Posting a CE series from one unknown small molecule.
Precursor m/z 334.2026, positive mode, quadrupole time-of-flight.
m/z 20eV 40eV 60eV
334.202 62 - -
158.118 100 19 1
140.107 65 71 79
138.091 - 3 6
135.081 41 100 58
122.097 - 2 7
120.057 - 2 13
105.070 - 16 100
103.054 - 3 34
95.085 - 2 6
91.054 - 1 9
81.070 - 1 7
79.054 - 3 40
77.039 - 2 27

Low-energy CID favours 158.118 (C8H16NO2+), whereas high-energy CID favours 105.070 (C8H9+).
{"adduct": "[M+H]+", "fragments": "158.118 C8H16NO2+; 140.107 C8H14NO+; 135.081 C9H11O+; 120.057 C8H8O+; 105.070 C8H9+; 103.054 C8H7+; 79.054 C6H7+; 77.039 C6H5+", "formula": "C19H27NO4", "smiles": "COc1ccccc1C(C)CC(=O)N1CCCCC1CCC(=O)O"}
